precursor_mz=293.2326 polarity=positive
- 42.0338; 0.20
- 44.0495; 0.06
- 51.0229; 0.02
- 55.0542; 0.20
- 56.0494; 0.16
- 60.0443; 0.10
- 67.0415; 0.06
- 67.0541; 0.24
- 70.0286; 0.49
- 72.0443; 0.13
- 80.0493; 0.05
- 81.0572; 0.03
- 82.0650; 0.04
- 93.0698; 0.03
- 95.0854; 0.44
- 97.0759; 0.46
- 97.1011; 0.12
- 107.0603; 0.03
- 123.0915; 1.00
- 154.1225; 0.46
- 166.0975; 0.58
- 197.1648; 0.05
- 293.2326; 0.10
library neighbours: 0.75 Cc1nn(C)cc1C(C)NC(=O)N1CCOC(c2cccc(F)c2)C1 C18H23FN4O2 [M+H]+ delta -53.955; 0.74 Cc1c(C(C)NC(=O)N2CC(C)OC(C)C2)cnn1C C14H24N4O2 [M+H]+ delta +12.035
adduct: [M+H]+
formula: C16H28N4O
precursor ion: C16H29N4O+
fragments: 166.0975 C8H12N3O+, 154.1225 C9H16NO+, 123.0915 C7H11N2+, 97.0759 C5H9N2+, 95.0854 C7H11+, 70.0286 C3H4NO+, 67.0541 C5H7+, 42.0338 C2H4N+
smiles: Cc1c(C(C)NC(=O)N(C)CC2CCCCC2)cnn1C
instrument: Orbitrap ID-X, MSn scans merged into one pseudo-MS2
collision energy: stepped or merged NCE 20/30/40/60
